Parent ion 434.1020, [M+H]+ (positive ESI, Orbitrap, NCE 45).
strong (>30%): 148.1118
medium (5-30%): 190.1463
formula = C20H23N3O2S3
fragments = 190.1463 C12H18N2+; 148.1118 C10H14N+
smiles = Cc1csc(-c2csc(S(=O)(=O)N3CCN(c4cccc(C)c4C)CC3)c2)n1
name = 1-(2,3-DIMETHYLPHENYL)-4-{[4-(4-METHYL-1,3-THIAZOL-2-YL)THIOPHEN-2-YL]SULFONYL}PIPERAZINE
